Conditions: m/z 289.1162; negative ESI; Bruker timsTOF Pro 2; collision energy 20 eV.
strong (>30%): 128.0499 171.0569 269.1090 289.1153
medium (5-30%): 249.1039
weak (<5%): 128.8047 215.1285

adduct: [M-H]-
candidate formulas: C16H16F2N2O (+1.4 ppm), C13H17F3N2O2 (-2.5 ppm), C9H21F2N2O4P (+9.6 ppm); 27 CHNOPSFCl formulas within 10 ppm
formula: C16H16F2N2O
fragments: 269.1090 C16H14FN2O-; 249.1039 C16H13N2O-; 171.0569 C10H7N2O-; 128.0499 C9H6N-
smiles: O=C(NCCC1CC(F)(F)C1)c1ccnc2ccccc12
